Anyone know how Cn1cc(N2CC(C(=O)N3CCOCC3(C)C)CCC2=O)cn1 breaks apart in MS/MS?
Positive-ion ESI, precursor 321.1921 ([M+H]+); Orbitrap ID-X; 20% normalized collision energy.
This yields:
ions = [(110.0712, 15, "C5H8N3+"), (116.1069, 3, "C6H14NO+"), (140.0706, 22, "C7H10NO2+"), (212.1283, 8, "C11H18NO3+"), (249.1347, 3, "C12H17N4O2+"), (321.1921, 100, "C16H25N4O3+")]
